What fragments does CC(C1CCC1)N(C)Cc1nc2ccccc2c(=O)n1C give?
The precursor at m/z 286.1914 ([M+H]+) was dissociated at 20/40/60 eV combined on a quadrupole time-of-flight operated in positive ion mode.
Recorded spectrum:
• 83.0860 | 10 C6H11+
• 126.1282 | 100 C8H16N+
• 161.0720 | 13 C9H9N2O+
• 204.1142 | 18 C11H14N3O+
• 286.1923 | 39 C17H24N3O+
Collision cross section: 170.8
